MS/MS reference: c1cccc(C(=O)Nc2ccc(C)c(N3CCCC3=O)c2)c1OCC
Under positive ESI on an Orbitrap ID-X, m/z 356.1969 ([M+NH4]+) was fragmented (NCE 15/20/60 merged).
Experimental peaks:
{"x": [55.018,93.069,103.054,121.028,121.064,131.049,149.059,339.170], "int": [5,11,5,33,76,14,73,100], "assignment": ["C3H3O+","C7H9+","C8H7+","C7H5O2+","C8H9O+","C9H7O+","C9H9O2+","C20H23N2O3+"]}
